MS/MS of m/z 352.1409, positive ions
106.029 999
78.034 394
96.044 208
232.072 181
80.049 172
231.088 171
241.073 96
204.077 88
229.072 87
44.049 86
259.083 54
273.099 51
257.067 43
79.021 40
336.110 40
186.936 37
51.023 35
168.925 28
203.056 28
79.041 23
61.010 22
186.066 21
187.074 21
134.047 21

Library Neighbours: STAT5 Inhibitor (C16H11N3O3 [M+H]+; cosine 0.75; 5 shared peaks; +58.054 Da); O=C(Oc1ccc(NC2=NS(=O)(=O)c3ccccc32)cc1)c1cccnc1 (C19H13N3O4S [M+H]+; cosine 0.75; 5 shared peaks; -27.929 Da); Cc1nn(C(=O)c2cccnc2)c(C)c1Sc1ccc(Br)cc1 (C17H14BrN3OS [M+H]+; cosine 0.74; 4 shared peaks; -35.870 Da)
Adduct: [M+H]+
Formula: C18H17N5O3
Fragments: 241.073 C12H9N4O2+; 232.072 C11H10N3O3+; 231.088 C11H11N4O2+; 229.072 C11H9N4O2+; 204.077 C10H10N3O2+; 106.029 C6H4NO+; 80.049 C5H6N+; 78.034 C5H4N+
Smiles: COc1ccc2c3n(c(=NC(=O)c4cccnc4)nc2c1OC)CCN3
Name: PIK-90
Instrument: Orbitrap ID-X
Collision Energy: 60% (normalized)
